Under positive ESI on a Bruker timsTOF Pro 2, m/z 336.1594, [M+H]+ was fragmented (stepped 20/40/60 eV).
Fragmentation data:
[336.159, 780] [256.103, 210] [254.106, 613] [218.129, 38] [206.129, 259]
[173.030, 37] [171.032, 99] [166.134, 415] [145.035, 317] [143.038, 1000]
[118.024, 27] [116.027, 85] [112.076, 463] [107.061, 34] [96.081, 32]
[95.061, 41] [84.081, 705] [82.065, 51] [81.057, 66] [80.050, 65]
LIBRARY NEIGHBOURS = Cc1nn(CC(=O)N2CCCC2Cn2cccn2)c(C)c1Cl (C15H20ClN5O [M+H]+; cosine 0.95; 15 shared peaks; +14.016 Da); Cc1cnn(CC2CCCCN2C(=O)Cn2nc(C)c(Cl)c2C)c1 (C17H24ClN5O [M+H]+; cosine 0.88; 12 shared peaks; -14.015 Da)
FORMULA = C16H22ClN5O
PRECURSOR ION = C16H23ClN5O+
SMILES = n1cc(C)cn1CC1CCCN1C(=O)Cn1nc(C)c(Cl)c1C
NAME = 2-(4-chloro-3,5-dimethyl-1H-pyrazol-1-yl)-1-{2-[(4-methyl-1H-pyrazol-1-yl)methyl]pyrrolidin-1-yl}ethan-1-one
